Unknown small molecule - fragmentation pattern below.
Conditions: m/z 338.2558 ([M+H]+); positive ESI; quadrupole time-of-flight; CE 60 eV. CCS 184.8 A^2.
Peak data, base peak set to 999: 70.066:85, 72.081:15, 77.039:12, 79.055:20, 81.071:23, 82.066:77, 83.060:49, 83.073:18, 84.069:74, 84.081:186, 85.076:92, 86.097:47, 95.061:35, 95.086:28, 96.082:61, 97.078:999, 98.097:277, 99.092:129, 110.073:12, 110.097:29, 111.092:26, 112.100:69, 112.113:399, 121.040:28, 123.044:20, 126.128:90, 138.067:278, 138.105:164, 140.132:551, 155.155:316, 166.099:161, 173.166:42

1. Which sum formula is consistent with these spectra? C17H31N5O2
2. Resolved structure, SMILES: CCn1nc(C)c(NC(=O)N2CCN(CC(C)(C)O)CC2C)c1C
